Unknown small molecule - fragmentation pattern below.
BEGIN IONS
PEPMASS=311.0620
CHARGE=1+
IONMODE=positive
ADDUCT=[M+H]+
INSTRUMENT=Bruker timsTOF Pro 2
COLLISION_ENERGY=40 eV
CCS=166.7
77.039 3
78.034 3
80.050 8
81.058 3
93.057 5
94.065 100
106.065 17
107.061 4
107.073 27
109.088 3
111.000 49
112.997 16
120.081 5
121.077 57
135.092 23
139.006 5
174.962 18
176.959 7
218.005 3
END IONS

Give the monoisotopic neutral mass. 310.0543. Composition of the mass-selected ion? C14H16ClN2O2S+. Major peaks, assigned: 135.092 C8H11N2+; 121.077 C7H9N2+; 111.000 C6H4Cl+; 107.073 C7H9N+; 94.065 C6H8N+. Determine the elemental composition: C14H15ClN2O2S. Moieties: sulfonamide, benzene ring, aryl chloride. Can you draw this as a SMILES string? CC1c2cccn2CCN1S(=O)(=O)c1ccc(Cl)cc1.
